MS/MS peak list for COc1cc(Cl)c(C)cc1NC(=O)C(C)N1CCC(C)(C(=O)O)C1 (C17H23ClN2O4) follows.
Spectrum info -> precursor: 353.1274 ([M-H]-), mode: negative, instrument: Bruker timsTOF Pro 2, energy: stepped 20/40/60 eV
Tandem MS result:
{"peaks": [[154.0872,27,"C8H12NO2-"],[155.0144,97],[156.0221,98,"C7H7ClNO-"],[182.0018,407,"C8H5ClNO2-"],[241.0758,69,"C11H14ClN2O2-"],[253.0752,42,"C12H14ClN2O2-"],[309.1389,290,"C16H22ClN2O2-"],[353.1282,1000,"C17H22ClN2O4-"]]}
CCS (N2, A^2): 185.3
